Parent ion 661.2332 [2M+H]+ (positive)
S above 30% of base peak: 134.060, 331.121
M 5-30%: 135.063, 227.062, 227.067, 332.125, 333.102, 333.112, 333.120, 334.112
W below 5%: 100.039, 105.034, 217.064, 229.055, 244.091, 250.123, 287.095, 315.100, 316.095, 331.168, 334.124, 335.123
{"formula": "C18H19ClN2O2", "precursor_ion": "C36H39Cl2N4O4+", "fragments": "331.121 C18H20ClN2O2+, 134.060 C8H8NO+, 100.039 C4H6NO2+", "diagnostic_ions": "105.034 = benzoyl", "groups": "amide, primary amine, benzene ring, morpholine, aryl chloride", "smiles": "NCc1ccc(C(=O)N2CCOC(c3ccccc3Cl)C2)cc1", "instrument": "Bruker timsTOF Pro 2", "collision_energy": "20/40/60 eV combined", "ccs": "259.8"}
